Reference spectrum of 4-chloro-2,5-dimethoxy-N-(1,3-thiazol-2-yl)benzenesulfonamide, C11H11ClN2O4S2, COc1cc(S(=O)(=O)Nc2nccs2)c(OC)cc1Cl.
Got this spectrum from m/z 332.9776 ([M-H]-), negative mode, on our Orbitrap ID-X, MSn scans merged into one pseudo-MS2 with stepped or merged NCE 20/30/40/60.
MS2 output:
large [over 30%]:
234.9829 [C8H8ClO4S-]	332.9768 [C11H10ClN2O4S2-]
medium [5 to 30%]:
57.9755	65.0143	97.9941 [C3H2N2S-]	171.0214 [C8H8ClO2-]	300.9508 [C10H6ClN2O3S2-]
small [up to 5%]:
269.0149
